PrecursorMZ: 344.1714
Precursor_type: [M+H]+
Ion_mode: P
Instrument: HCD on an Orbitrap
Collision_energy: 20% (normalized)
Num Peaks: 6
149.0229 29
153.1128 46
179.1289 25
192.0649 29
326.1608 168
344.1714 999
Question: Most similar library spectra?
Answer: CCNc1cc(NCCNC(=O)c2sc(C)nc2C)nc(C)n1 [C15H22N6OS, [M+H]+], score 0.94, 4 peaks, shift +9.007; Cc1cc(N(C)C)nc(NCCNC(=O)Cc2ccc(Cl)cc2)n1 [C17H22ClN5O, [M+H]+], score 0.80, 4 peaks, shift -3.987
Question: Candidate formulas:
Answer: C14H25ClF3N3O (+0.9 ppm), C17H21N5O3 (-0.9 ppm), C14H27F2NO4S (+3.6 ppm); 21 CHNOPSFCl formulas within 5 ppm
Question: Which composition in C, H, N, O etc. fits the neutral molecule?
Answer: C17H21N5O3
Question: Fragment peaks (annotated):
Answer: 326.1608 C17H20N5O2+, 153.1128 C7H13N4+
Question: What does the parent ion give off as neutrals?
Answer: H2O (water) to 326.1608
Question: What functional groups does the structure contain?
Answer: amide, benzene ring, pyrimidine
Question: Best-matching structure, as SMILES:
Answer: C(=O)(NCCNc1cc(NCC)nc(C)n1)c1ccc2c(c1)OCO2
